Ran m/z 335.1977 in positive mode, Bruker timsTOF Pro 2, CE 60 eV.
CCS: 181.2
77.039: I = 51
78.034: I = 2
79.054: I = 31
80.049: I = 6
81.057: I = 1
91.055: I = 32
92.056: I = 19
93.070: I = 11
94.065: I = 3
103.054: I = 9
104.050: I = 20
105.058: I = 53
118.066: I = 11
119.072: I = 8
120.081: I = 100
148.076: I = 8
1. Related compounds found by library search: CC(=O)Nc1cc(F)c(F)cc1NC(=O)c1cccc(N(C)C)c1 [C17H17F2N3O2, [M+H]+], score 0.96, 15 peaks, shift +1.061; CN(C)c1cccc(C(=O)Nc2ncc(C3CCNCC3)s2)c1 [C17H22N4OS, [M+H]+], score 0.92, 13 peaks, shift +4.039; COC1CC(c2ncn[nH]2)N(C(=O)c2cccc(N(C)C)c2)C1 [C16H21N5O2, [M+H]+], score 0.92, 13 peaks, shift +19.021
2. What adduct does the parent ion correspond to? [M+H]+
3. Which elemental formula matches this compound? C18H26N2O4
4. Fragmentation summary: 120.081 C8H10N+; 105.058 C7H7N+; 77.039 C6H5+
5. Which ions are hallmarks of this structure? 77.039 = phenyl
6. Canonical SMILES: CCOC(=O)CN(CC1CCCO1)C(=O)c1cccc(N(C)C)c1
